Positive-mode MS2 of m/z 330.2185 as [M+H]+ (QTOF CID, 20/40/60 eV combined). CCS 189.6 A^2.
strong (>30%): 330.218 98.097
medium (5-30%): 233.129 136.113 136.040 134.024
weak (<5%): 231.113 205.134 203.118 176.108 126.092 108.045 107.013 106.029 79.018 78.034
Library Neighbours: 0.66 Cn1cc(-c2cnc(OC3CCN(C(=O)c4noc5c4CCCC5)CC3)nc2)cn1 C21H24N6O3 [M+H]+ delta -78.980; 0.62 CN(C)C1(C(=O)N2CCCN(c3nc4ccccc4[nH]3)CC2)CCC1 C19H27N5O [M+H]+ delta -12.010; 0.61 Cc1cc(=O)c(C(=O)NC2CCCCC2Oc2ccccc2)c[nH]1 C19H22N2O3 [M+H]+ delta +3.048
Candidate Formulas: C19H27N3O2 (+2.7 ppm), C16H31ClF3N (+4.6 ppm), C16H28F5N (-9.0 ppm); 19 CHNOPSFCl formulas within 10 ppm
Formula: C19H27N3O2
Fragments: 233.129 C13H17N2O2+, 134.024 C7H4NO2+, 98.097 C6H12N+
Groups: amide; pyridine
Smiles: O=C(c1cncc(C(=O)N2CCCCCC2)c1)N1CCCCCC1
